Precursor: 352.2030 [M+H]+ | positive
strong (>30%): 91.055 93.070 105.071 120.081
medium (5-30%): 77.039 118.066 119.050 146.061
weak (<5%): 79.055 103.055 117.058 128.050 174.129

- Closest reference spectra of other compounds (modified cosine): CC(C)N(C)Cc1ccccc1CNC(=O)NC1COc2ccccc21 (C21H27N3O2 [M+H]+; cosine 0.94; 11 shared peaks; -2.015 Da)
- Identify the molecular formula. C21H25N3O2
- Suggested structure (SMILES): O=C(NCc1ccccc1CN1CCCC1)NC1COc2ccccc21
- Which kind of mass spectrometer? Bruker timsTOF Pro 2
- Which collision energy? 60 eV
- Collision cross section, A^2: 181.7
